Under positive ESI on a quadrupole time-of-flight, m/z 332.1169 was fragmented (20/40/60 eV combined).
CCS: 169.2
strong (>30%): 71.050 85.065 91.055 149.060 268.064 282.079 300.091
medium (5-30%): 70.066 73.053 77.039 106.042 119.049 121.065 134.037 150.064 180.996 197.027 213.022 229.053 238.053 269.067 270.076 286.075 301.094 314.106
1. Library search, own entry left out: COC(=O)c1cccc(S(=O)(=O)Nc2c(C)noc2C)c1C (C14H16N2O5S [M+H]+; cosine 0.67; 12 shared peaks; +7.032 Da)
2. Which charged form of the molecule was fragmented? [M+H]+
3. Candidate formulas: C14H21NO6S (+2.0 ppm), C12H23F2NO3S2 (+2.7 ppm), C10H23ClN3O5P (+9.8 ppm); 58 CHNOPSFCl formulas within 10 ppm
4. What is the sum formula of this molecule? C14H21NO6S
5. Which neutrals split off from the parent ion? CH4O (methanol) to 300.091
6. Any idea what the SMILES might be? COC(=O)c1cccc(S(=O)(=O)NC(CCO)COC)c1C
